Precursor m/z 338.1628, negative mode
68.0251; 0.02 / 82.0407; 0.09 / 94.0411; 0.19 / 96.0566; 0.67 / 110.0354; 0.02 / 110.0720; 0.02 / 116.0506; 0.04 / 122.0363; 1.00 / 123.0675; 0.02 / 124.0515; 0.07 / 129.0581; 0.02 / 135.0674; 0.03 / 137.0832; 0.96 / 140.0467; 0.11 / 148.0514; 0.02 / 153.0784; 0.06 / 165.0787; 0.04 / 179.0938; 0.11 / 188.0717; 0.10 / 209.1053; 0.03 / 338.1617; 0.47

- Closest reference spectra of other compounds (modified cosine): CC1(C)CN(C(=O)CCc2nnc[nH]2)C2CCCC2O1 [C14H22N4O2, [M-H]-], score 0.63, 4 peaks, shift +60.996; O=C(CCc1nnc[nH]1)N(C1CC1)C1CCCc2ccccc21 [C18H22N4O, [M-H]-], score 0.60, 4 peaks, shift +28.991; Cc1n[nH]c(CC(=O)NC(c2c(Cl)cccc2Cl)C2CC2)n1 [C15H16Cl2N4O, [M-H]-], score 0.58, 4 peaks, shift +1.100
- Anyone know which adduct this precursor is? [M-H]-
- Neutral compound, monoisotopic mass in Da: 339.1695
- what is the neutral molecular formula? C18H21N5O2
- Sum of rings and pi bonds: 11
- Key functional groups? amide; benzene ring; indole; morpholine
- Please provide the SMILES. Cn1ncnc1C1COCCN1C(=O)CCc1ccc2[nH]ccc2c1
- Instrument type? Bruker timsTOF Pro 2
- Collision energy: 40 eV
- CCS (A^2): 174.2
